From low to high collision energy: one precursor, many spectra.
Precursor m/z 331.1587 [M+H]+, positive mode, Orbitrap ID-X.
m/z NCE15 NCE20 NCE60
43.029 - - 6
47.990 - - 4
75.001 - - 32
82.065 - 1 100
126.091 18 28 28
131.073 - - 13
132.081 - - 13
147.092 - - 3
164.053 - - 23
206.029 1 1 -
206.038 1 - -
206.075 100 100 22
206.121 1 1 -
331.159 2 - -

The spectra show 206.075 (C10H12N3S+) as the strongest signal at low energy, with 82.065 (C5H8N+) taking its place at high energy.
Formula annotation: C17H22N4OS
Annotation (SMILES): Cc1cc(C)cc(-c2nnc(NC(=O)CCC3CCNC3)s2)c1
